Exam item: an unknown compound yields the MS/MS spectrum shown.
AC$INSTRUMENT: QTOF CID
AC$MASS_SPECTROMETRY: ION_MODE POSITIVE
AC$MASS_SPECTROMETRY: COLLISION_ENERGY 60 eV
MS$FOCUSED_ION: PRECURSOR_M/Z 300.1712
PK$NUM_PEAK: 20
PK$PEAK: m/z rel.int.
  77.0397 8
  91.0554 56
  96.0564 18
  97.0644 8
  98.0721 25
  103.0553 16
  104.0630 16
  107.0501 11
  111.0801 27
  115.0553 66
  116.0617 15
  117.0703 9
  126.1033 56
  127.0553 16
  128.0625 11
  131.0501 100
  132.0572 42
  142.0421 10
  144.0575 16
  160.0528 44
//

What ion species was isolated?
[M+H]+
Monoisotopic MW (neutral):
299.1634
Deduce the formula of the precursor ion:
C17H22N3O2+
Propose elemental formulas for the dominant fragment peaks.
131.0501 C9H7O+, 126.1033 C6H12N3+, 115.0553 C9H7+
Which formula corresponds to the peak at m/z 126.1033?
C6H12N3+
Which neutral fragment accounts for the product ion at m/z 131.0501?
C8H15N3O
Are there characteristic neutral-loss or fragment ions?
91.0554 = benzyl/tropylium
Provide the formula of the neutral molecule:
C17H21N3O2
From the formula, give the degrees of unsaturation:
9
Which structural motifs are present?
amide, methoxy, benzene ring, pyrazole
Enter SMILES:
CCc1cc(NC(=O)C2CC2c2ccccc2OC)n(C)n1
